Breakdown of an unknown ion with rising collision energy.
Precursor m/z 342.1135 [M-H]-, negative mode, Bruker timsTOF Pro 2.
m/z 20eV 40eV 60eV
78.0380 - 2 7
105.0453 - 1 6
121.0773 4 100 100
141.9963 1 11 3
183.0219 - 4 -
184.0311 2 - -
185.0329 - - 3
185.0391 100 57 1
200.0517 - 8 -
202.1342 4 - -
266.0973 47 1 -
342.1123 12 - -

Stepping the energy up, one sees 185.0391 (C7H9N2O2S-) lose its lead to 121.0773 (C7H9N2-).
fragments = 266.0973 C12H16N3O2S-, 185.0391 C7H9N2O2S-, 141.9963 C5H4NO2S-, 121.0773 C7H9N2-
formula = C14H21N3O5S
smiles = COCC1(C(=O)O)CCCN1S(=O)(=O)c1ccc(N(C)C)nc1
name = 1-{[6-(dimethylamino)pyridin-3-yl]sulfonyl}-2-(methoxymethyl)pyrrolidine-2-carboxylic acid
